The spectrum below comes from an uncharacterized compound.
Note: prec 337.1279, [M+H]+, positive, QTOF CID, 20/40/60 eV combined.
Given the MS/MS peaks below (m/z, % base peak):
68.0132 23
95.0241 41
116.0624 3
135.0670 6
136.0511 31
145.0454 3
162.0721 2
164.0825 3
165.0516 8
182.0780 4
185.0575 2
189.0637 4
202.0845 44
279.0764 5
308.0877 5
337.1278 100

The [M+H]+ assignment implies a neutral mass of 337.1279 - 1.0073 = 336.1206 Da.
We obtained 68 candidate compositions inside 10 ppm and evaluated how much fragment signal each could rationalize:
C11H13FN10O2 -0.2 ppm, 100%
C16H15F3N4O +2.5 ppm, 100%
C14H12N10O +3.2 ppm, 100%
Coverage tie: C16H15F3N4O and C14H12N10O. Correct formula C16H15F3N4O, mass error +2.5 ppm, RDBE 10.
Given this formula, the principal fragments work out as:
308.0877 C14H11F3N4O+, loss of C2H5
202.0845 C10H11F3N+, loss of C6H5N3O
182.0780 C10H10F2N+, loss of C6H6FN3O
136.0511 C6H6N3O+, loss of C10H10F3N
135.0670 C6H7N4+, loss of C10H9F3O
Interpreted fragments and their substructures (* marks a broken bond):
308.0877 *C(*)(NC(=O)c1cnc(C)nc1N)c1cccc(C(F)(F)F)c1
202.0845 *NC1(c2cccc(C(F)(F)F)c2)CC1
136.0511 *C(=O)c1cnc(C)nc1N
We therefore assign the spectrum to Cc1ncc(C(=O)NC2(c3cccc(C(F)(F)F)c3)CC2)c(N)n1, a compound of formula C16H15F3N4O.
